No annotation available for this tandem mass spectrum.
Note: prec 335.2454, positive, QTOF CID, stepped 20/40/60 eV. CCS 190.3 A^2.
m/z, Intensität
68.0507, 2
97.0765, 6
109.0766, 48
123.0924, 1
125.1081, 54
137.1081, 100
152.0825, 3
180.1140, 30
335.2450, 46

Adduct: [M+H]+
Formula: C18H30N4O2
Smiles: c1(C)nn(CC)c(C)c1CNC(=O)NC1CC(OCC)C12CCC2
Name: 3-{3-ethoxyspiro[3.3]heptan-1-yl}-1-[(1-ethyl-3,5-dimethyl-1H-pyrazol-4-yl)methyl]urea
